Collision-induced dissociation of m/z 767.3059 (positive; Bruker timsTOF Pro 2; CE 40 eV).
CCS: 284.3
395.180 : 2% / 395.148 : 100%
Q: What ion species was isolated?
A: [2M+Na]+
Q: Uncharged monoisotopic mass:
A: 372.1586
Q: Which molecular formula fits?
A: C22H20N4O2
Q: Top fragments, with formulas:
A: 395.148 C22H20N4NaO2+
